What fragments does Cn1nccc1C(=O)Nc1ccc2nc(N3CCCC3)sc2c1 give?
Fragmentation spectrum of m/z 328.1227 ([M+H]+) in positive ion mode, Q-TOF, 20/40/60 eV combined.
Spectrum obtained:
Intermediate [5-30%]:
286.076 [C13H12N5OS+], 204.023 [C9H6N3OS+], 177.014 [C8H5N2OS+], 109.040 [C5H5N2O+]
Dominant [30-100%]:
328.124 [C16H18N5OS+], 246.070 [C12H12N3OS+]
